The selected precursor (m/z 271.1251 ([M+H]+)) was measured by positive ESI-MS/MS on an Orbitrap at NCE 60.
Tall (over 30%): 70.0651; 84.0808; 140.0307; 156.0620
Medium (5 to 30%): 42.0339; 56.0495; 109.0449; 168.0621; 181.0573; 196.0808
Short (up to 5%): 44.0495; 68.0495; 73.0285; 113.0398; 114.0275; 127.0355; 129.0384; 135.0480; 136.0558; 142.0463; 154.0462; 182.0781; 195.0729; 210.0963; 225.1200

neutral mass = 270.1180
formula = C13H16F2N2O2
precursor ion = C13H17F2N2O2+
fragments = 196.0808 C10H10F2N2+, 168.0621 C9H8F2N+, 156.0620 C8H8F2N+, 140.0307 C7H4F2N+, 109.0449 C7H6F+, 84.0808 C5H10N+, 70.0651 C4H8N+, 56.0495 C3H6N+
smiles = CC(C(=O)O)N1CCN(c2cc(F)ccc2F)CC1
name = 2-[4-(2,5-difluorophenyl)piperazin-1-yl]propanoic acid
